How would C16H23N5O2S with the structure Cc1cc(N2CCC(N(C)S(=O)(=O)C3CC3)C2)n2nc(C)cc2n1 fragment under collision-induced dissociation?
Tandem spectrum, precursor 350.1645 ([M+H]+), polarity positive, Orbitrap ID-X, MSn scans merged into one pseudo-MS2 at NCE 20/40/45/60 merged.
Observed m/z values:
abundant [30-100%]: m/z 148.0868 [C8H10N3+], 175.0979 [C9H11N4+], 230.1402 [C12H16N5+], 244.1557 [C13H18N5+], 350.1641 [C16H24N5O2S+]
less abundant [5-30%]: m/z 111.0552, 146.0712 [C8H8N3+], 147.0790 [C8H9N3+]
